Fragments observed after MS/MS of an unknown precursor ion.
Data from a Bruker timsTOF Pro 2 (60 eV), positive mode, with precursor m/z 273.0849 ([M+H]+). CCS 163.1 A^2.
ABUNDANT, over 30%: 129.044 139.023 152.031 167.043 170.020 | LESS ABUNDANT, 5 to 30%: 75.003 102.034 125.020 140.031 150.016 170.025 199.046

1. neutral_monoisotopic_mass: 272.0773
2. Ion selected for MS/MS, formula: C12H12F3N2O2+
3. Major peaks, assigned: 170.025 C10H4NO2+; 152.031 C8H4F2N+; 129.044 C8H5N2+; 125.020 C7H3F2+; 102.034 C7H4N+
4. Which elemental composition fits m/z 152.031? C8H4F2N+
5. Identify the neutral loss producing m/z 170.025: C2H8F3N
6. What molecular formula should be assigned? C12H11F3N2O2
7. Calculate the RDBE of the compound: 7
8. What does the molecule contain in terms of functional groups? amide, nitrile, benzene ring, trifluoromethyl
9. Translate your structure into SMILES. CCOCC(=O)Nc1ccc(C#N)c(C(F)(F)F)c1
